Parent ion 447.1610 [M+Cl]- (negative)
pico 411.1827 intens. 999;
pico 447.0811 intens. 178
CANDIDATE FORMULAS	C24H29ClN2O2 (-0.4 ppm), C15H30F5N2O3P (+0.4 ppm), C19H32ClF3N2S (-2.6 ppm); 54 CHNOPSFCl formulas within 5 ppm
FORMULA	C24H29ClN2O2
CLASS	Indoles
GROUPS	secondary amine; benzene ring; indole; aryl chloride
SMILES	CC(C)(Cc1c[nH]c2ccc(Cl)cc12)NCCOc1ccccc1OCC1CC1
INSTRUMENT	Orbitrap ID-X
COLLISION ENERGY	NCE 20%
